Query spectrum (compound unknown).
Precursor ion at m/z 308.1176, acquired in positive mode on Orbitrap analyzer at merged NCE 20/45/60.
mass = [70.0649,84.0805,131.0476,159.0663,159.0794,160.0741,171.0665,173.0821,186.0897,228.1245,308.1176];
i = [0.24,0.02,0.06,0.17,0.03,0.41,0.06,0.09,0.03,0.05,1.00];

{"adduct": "[M+H]+", "fragments": "160.0741 C8H8N4+; 159.0663 C8H7N4+; 70.0649 C4H8N+", "diagnostic_ions": "70.0649 = pyrrolinium (proline/pyrrolidine immonium)", "formula": "C13H17N5O2S", "groups": "aniline nitrogen; sulfonamide; pyridine; pyrrolidine; pyrimidine", "smiles": "CN(C1CCN(c2ncnc3ncccc23)C1)S(C)(=O)=O", "name": "N-methyl-N-(1-{pyrido[2,3-d]pyrimidin-4-yl}pyrrolidin-3-yl)methanesulfonamide"}
